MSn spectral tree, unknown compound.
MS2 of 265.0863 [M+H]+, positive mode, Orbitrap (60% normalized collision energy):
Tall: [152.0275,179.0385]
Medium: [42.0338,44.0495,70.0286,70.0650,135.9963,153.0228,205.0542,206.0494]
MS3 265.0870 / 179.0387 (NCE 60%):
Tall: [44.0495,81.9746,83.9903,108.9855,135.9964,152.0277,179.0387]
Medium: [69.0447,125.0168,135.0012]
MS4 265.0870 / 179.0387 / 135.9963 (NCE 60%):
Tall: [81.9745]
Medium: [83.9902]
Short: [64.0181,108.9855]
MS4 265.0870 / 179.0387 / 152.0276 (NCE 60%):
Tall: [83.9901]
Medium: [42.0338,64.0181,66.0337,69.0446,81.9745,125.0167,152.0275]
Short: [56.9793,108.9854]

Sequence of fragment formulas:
C10H13N6OS+, minus C3H6N2O gives C7H7N4S+, minus C2H5N gives C5H2N3S+
C10H13N6OS+, minus C3H6N2O gives C7H7N4S+, minus CHN gives C6H6N3S+
Molecular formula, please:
C10H12N6OS
Which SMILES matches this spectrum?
NC(=O)N1CCN(c2ncnc3scnc23)CC1
